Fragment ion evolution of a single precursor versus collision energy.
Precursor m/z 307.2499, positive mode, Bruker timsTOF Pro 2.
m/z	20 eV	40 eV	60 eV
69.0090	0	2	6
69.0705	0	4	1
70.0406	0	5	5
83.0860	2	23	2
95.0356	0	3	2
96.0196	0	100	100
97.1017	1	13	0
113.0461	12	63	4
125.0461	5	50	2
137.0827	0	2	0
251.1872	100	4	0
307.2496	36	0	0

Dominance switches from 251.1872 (C13H23N4O+) to 96.0196 (C3H2N3O+) across the collision energy range.
adduct	[M+H]+
fragments	251.1872 C13H23N4O+; 125.0461 C4H5N4O+; 97.1017 C7H13+; 96.0196 C3H2N3O+; 83.0860 C6H11+
formula	C17H30N4O
smiles	CCCC1(CCC)CCCN1C(=O)c1ncn(C(C)(C)C)n1
